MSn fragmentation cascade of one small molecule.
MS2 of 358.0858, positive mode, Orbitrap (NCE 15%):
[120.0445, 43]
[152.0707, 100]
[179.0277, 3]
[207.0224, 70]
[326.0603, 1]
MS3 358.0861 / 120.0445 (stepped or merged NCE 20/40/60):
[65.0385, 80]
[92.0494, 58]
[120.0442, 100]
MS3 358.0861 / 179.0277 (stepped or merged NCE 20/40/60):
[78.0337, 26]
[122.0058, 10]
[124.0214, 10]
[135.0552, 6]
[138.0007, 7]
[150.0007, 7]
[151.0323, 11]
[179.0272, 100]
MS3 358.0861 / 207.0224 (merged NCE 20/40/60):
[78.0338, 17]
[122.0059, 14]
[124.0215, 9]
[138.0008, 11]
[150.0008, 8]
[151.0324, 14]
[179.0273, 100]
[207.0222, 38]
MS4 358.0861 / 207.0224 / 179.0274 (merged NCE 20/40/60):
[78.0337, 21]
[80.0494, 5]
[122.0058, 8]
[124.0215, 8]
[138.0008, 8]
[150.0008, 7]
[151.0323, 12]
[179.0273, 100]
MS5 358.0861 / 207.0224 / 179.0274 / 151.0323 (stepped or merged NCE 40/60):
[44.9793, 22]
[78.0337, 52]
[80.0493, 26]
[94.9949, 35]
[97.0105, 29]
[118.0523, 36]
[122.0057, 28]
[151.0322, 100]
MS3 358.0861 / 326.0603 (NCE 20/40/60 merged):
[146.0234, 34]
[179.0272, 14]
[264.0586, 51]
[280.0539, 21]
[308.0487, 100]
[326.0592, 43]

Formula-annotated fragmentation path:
C17H16N3O4S+, minus C10H10N2O3S gives C7H6NO+
C17H16N3O4S+, minus C9H9NO3 gives C8H7N2OS+
C17H16N3O4S+, minus C8H9NO2 gives C9H7N2O2S+, minus CO gives C8H7N2OS+, minus CO gives C7H7N2S+
C17H16N3O4S+, minus CH4O gives C16H12N3O3S+
{"adduct": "[M+H]+", "formula": "C17H15N3O4S", "smiles": "COC(=O)c1ccccc1NC(=O)CSc1[nH]c(=O)cc(C)c1C#N"}
